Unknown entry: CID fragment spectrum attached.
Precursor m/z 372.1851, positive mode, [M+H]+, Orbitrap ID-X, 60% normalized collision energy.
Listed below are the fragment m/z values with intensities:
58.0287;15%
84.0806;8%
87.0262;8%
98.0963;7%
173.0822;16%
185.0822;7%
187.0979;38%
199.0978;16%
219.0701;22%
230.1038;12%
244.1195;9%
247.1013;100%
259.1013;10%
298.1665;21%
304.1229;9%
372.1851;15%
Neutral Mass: 371.1780
Formula: C19H25N5OS
Groups: amide; aniline nitrogen; thioether; pyridine; imidazole
Smiles: O=C(Cn1ccnc1-c1ccnc(N2CCSCC2)c1)NC1CCCC1
